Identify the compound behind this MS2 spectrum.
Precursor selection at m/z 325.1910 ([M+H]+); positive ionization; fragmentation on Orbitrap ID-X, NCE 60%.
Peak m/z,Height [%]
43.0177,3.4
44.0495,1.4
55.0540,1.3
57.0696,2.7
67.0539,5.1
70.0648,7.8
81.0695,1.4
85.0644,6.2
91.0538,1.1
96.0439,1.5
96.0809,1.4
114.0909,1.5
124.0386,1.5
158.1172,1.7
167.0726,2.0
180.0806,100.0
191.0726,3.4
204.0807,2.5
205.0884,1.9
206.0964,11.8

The [M+H]+ assignment implies a neutral mass of 325.1910 - 1.0073 = 324.1837 Da.
Entry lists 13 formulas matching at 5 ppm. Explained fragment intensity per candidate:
C20H24N2O2 -0.2 ppm, 97%
C11H26FN6O2P -0.5 ppm, 95%
C10H22F2N8O2 +1.1 ppm, 93%
C12H28N4O4S +1.8 ppm, 23%
C13H21FN8O +4.6 ppm, 35%
Fragment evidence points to C20H24N2O2; deviation -0.2 ppm, 10 rings plus double bonds.
Diagnostic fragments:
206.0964 C15H12N+, loss of C5H13NO2
180.0806 C13H10N+, loss of C7H15NO2
85.0644 C5H9O+, loss of C15H16N2O
70.0648 C4H8N+, loss of C16H17NO2
67.0539 C5H7+, loss of C15H18N2O2
Assign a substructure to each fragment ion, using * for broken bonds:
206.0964 *CC(*)Cn1c2ccccc2c2ccccc21
180.0806 *Cn1c2ccccc2c2ccccc21
85.0644 *CC1CCCO1
These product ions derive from OC(CNCC1CCCO1)Cn1c2ccccc2c2ccccc21, molecular formula C20H24N2O2.
